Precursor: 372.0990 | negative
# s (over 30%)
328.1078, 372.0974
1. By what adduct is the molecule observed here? [M-H]-
2. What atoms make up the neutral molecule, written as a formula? C21H15N3O4
3. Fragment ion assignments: 328.1078 C20H14N3O2-
4. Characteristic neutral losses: CO2 (carbon dioxide) to 328.1078
5. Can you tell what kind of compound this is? Azoles / Triazoles
6. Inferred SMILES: O=C(O)c1ccc(-n2nc(-c3ccccc3O)nc2-c2ccccc2O)cc1
7. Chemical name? Deferasirox
8. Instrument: Orbitrap ID-X
9. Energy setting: NCE 20%
